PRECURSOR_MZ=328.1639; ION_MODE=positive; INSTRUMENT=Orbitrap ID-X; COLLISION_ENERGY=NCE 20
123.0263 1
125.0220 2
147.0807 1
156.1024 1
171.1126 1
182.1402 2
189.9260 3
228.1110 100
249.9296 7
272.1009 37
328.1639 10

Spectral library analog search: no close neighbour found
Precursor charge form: [M+Na]+
Formula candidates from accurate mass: C13H24FN3O4 (-1.3 ppm), C16H23N3O3 (+2.4 ppm), C14H28NO4P (-3.0 ppm), C14H25F2N3S (+3.1 ppm), C15H28ClNO3 (-3.6 ppm); 6 CHNOPSFCl formulas within 5 ppm
Suggest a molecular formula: C16H23N3O3
Major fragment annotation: 272.1009 C12H15N3NaO3+, 228.1110 C11H15N3NaO+
Identify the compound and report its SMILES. c1cc(C2CC2)nn(CC2CN(C(=O)OC(C)(C)C)C2)c1=O
